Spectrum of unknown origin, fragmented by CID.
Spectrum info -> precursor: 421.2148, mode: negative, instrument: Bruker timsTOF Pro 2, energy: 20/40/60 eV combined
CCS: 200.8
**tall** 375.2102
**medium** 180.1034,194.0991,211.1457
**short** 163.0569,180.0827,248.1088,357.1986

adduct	[M+HCOO]-
formula	C21H29FN2O3
smiles	CC(CC(=O)N1CCC(O)(CNC(=O)CC2(C)CC2)C1)c1cccc(F)c1
